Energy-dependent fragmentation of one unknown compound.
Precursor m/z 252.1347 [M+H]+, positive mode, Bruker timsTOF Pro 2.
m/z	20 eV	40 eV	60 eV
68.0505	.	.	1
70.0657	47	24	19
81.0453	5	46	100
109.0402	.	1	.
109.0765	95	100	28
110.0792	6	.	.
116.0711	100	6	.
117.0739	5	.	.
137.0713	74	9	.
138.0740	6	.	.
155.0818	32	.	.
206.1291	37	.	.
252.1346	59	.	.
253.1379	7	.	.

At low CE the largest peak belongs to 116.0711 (C5H10NO2+); by high CE, 81.0453 (C4H5N2+) is largest.
- For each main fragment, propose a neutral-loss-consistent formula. 206.1291 C11H16N3O+, 137.0713 C7H9N2O+, 116.0711 C5H10NO2+, 109.0765 C6H9N2+, 81.0453 C4H5N2+, 70.0657 C4H8N+
- What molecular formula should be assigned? C12H17N3O3
- Resolved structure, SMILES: CCn1ccc(CC(=O)N2CCCC2C(=O)O)n1
